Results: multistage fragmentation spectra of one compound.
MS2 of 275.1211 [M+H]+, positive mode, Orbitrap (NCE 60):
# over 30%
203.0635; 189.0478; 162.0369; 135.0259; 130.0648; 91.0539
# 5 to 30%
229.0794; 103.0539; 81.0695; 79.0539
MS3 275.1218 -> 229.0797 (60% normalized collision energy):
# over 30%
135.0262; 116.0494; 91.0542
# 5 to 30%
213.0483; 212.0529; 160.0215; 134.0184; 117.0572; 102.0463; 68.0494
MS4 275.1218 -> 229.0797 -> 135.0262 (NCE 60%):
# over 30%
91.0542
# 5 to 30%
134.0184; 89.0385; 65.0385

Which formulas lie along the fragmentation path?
C15H19N2OS+ -(C2H6O)-> C13H13N2S+
{"formula": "C15H18N2OS", "smiles": "C1CCN(c2ncc(-c3ccccc3)s2)CCC1O"}
